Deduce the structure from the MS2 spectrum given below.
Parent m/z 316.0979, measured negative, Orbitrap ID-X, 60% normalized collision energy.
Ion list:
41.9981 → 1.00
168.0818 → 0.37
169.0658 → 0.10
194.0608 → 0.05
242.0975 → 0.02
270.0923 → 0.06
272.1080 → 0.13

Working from [M-H]-: M = 316.0979 + 1.0073 = 317.1052 Da.
Of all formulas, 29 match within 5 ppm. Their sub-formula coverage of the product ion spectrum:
C20H15NO3 -0.1 ppm, 100%
C11H17FN5O3P -0.4 ppm, 100%
C10H13F2N7O3 +1.2 ppm, 100%
C14H16N5O2P +3.2 ppm, 89%
C13H12FN7O2 +4.8 ppm, 89%
Equal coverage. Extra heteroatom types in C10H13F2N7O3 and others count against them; C20H15NO3 stands (-0.1 ppm, RDBE 14).
Diagnostic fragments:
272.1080 C19H14NO-, loss of carbon dioxide (CO2)
270.0923 C19H12NO-, loss of formic acid (or H2O + CO) (CH2O2)
194.0608 C13H8NO-, loss of C7H6O2
168.0818 C12H10N-, loss of C8H4O3
41.9981 CNO-, loss of C19H14O2; cyanate
What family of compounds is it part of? Benzenoids > Benzene and substituted derivatives > Anilides
Answer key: Kartogenin (C20H15NO3); SMILES O=C(O)c1ccccc1C(=O)Nc1ccc(-c2ccccc2)cc1
